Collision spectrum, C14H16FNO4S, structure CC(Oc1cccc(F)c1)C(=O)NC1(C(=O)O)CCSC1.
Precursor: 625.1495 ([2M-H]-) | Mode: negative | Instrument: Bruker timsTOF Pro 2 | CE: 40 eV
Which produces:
#Mass | height | ion
312.071 | 39 | C14H15FNO4S-
222.093 | 100 | C12H13FNO2-
150.072 | 8 | C9H9FN-
111.024 | 8 | 
CCS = 249.5
